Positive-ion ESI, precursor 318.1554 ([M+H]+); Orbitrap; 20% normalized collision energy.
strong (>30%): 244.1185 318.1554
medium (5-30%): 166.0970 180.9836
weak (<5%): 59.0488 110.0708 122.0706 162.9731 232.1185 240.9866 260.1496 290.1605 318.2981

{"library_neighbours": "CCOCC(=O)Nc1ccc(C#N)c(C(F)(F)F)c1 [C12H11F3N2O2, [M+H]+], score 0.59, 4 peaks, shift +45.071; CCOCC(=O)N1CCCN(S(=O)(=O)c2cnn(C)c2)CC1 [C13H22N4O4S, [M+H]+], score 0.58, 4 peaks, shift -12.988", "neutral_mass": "317.1488", "candidate_formulas": "C9H20N9O2P (+1.2 ppm), C15H19N5O3 (-2.1 ppm), C12H25F2NO4S (+2.8 ppm); 16 CHNOPSFCl formulas within 5 ppm", "formula": "C15H19N5O3", "fragments": "290.1605 C14H20N5O2+, 244.1185 C12H14N5O+, 232.1185 C11H14N5O+, 166.0970 C8H12N3O+", "smiles": "CCOCC(=O)Nc1cc(C)nn1-c1nc(=O)c2c([nH]1)CCC2"}
